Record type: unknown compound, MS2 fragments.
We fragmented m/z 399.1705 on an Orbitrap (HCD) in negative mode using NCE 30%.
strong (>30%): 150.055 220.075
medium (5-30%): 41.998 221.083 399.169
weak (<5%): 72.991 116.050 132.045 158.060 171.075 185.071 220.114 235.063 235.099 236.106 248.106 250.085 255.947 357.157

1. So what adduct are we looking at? [M-H]-
2. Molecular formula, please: C25H24N2O3
3. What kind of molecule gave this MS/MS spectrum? Alkaloids and derivatives / Amaryllidaceae alkaloids
4. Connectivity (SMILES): COc1ccc(C(=O)NCC(c2ccc(OC)cc2)c2c[nH]c3ccccc23)cc1
